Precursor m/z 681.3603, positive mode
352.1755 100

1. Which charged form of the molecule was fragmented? [2M+Na]+
2. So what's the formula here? C17H23N5O2
3. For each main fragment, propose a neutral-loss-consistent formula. 352.1755 C17H23N5NaO2+
4. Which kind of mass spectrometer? Bruker timsTOF Pro 2
5. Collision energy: 60 eV
6. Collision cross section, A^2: 258.0
